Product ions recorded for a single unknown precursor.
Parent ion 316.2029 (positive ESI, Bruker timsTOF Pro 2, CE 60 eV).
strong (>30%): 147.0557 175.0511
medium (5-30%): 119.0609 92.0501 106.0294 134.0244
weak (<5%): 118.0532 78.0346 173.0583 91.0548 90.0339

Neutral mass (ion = [M+H]+): 316.2029 - 1.0073 = 315.1956 Da.
Candidates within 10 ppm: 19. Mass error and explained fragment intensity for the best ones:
C11H25N9S +0.8 ppm, 42%
C18H25N3O2 +3.0 ppm, 99%
C11H22FN9O +7.9 ppm, 25%
Result: C18H25N3O2 explains the most MS/MS signal at +3.0 ppm, RDBE 8.
Sub-formulas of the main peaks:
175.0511 C9H7N2O2+, loss of C9H19N
147.0557 C8H7N2O+, loss of C10H19NO
119.0609 C7H7N2+, loss of C11H19NO2
118.0532 C7H6N2+, loss of C11H20NO2
92.0501 C6H6N+, loss of C12H20N2O2
78.0346 C5H4N+, loss of C13H22N2O2
Fragments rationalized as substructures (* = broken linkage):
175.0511 *C(=O)c1cn(C)nc1-c1ccoc1
147.0557 *c1cn(C)nc1-c1ccoc1
What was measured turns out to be CN(C(=O)c1cn(C)nc1-c1ccoc1)C1CCC(C)(C)CC1, i.e. C18H25N3O2.
